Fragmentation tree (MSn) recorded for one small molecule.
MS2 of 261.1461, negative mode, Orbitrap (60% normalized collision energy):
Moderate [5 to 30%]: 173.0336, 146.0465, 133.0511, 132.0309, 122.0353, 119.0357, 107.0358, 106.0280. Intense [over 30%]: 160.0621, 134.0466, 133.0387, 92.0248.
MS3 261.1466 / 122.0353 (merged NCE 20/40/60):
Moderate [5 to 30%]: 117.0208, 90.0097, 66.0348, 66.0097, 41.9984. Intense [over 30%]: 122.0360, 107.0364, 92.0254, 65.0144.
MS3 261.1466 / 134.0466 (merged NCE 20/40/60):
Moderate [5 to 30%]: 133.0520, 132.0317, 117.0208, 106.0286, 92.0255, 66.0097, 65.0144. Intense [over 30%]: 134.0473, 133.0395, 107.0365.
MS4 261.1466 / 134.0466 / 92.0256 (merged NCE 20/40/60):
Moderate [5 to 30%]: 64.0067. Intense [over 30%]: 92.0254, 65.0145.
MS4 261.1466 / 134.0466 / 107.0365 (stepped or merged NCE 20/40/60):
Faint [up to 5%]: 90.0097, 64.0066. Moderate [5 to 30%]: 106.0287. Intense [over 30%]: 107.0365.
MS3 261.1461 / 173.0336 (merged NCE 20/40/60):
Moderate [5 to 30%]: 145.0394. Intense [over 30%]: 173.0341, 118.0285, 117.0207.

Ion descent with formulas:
C12H17N6O-, minus C7H13NO gives C5H4N5-, minus CH2N2 gives C4H2N3-
C12H17N6O-, minus C7H13NO gives C5H4N5-, minus CHN gives C4H3N4-
C12H17N6O-, minus C5H14N gives C7H3N5O-
ADDUCT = [M-H]-
FORMULA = C12H18N6O
SMILES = CC(Nc1ncnc2nc[nH]c12)C(=O)NC(C)(C)C
NAME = N-tert-butyl-2-[(7H-purin-6-yl)amino]propanamide
